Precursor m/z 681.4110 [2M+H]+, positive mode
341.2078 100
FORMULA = C18H24N6O
FRAGMENTS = 341.2078 C18H25N6O+
SMILES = O=C(NC(C1CC1)C1CC1)C1CCN(c2ccc3nncn3n2)CC1
INSTRUMENT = Bruker timsTOF Pro 2
COLLISION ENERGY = 20 eV
CCS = 287.7
